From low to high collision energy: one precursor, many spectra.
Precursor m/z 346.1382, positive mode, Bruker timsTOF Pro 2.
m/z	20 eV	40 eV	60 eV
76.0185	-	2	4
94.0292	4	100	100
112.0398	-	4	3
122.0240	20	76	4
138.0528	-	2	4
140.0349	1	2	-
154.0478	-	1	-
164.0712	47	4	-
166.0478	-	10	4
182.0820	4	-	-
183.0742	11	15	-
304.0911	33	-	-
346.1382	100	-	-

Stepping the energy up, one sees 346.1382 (C15H19F3N3O3+) lose its lead to 94.0292 (C5H4NO+).
Adduct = [M+H]+
Formula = C15H18F3N3O3
Smiles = CC(C)Oc1ccc(C(=O)N2CC(C(N)=O)C(C(F)(F)F)C2)nc1
